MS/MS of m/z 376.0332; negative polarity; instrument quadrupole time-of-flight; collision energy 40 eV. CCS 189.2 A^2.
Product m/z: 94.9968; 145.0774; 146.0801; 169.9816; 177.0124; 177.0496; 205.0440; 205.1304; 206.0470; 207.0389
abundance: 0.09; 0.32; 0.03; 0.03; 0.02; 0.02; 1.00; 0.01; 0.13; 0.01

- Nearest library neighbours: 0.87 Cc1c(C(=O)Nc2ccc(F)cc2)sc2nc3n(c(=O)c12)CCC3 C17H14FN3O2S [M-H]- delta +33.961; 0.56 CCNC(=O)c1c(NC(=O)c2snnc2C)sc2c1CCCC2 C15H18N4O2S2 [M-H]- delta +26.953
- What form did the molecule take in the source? [M-H]-
- From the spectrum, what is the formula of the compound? C17H13ClFN3O2S
- Resolved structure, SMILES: Cc1c(C(=O)Nc2ccc(F)c(Cl)c2)sc2nc3n(c(=O)c12)CCC3
